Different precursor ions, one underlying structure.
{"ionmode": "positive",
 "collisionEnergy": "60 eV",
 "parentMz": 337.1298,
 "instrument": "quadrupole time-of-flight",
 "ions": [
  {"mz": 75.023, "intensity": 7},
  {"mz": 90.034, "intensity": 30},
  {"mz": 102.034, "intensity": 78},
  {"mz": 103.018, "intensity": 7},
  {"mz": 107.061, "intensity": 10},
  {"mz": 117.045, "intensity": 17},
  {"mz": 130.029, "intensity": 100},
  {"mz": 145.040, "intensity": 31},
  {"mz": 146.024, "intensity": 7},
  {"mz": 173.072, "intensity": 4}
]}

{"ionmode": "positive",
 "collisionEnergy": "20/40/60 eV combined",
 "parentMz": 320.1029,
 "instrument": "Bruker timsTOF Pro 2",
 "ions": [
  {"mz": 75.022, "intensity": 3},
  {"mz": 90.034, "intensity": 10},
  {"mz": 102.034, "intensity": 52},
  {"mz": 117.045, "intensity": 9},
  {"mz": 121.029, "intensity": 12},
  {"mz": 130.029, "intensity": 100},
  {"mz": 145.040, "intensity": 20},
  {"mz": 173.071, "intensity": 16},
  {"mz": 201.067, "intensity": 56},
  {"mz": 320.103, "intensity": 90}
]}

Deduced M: 336.1225 from 337.1298 as [M+H]+, 336.1222 from 320.1029 as [M+H-NH3]+.
Formula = C18H16N4O3
Fragments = from the [M+H]+ precursor, 145.040 C8H5N2O+; 130.029 C8H4NO+; 117.045 C7H5N2+; 102.034 C7H4N+; 90.034 C6H4N+
Smiles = CCn1nc(C(=O)Nc2ccc(C(N)=O)cc2)c2ccccc2c1=O
